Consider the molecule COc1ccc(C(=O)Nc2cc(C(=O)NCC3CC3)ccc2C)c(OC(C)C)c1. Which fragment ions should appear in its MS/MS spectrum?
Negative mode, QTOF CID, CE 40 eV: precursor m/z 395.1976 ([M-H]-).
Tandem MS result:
108.022[10] 123.045[20][C7H7O2-] 132.045[18][C8H6NO-] 135.009[24] 203.119[84][C12H15N2O-]
229.098[24][C13H13N2O2-] 241.075[5] 307.106[2][C18H15N2O3-] 310.133[10][C18H18N2O3-] 320.117[22][C19H16N2O3-]
321.125[8][C19H17N2O3-] 323.097[2] 323.105[8][C18H15N2O4-] 335.141[6][C20H19N2O3-] 337.120[9][C19H17N2O4-]
338.128[78][C19H18N2O4-] 353.152[100][C20H21N2O4-] 354.170[3][C21H24NO4-]
Collision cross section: 208.0
